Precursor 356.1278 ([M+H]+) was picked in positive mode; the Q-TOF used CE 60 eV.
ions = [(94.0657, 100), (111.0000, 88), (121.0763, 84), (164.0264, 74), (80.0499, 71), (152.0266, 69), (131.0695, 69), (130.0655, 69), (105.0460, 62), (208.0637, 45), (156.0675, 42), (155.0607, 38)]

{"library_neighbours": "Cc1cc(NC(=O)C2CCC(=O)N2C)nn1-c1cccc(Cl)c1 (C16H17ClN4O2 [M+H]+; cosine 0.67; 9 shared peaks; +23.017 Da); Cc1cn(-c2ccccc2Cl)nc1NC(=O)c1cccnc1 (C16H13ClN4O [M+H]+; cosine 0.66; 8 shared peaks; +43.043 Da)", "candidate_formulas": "C10H20Cl2FN9 (+0.7 ppm), C18H18ClN5O (+1.5 ppm), C17H18N5O2P (+2.0 ppm), C13H24ClFN3O3P (-6.4 ppm), C15H22ClN5OS (-8.0 ppm); 83 CHNOPSFCl formulas within 10 ppm", "formula": "C18H18ClN5O", "fragments": "121.0763 C7H9N2+; 111.0000 C6H4Cl+; 94.0657 C6H8N+", "smiles": "Cc1cc(NC(=O)C2CC2c2cnn(C)c2)nn1-c1cccc(Cl)c1", "name": "(1R,2R)-N-[1-(3-chlorophenyl)-5-methyl-1H-pyrazol-3-yl]-2-(1-methyl-1H-pyrazol-4-yl)cyclopropane-1-carboxamide"}
